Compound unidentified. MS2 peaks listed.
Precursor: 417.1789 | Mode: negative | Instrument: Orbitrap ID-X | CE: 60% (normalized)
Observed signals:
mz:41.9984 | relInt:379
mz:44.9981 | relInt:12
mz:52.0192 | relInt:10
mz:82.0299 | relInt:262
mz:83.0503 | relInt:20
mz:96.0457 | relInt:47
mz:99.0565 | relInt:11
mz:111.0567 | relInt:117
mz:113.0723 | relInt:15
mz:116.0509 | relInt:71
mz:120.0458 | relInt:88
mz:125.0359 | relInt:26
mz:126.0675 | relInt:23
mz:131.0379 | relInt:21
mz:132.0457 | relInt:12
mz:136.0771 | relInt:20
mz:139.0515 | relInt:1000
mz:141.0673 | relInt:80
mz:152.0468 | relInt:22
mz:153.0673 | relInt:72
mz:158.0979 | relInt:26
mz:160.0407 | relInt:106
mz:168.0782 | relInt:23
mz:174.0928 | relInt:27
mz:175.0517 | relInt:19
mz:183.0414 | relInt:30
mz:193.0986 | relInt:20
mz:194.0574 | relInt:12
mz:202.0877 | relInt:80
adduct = [M+HCOO]-
neutral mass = 372.1798
fragments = 139.0515 C6H7N2O2-; 111.0567 C5H7N2O-; 41.9984 CNO-
formula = C19H24N4O4
rdbe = 10
smiles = CC(C)C(NC(=O)c1ccccc1)C(=O)NCc1cc(=O)n(C)c(=O)n1C
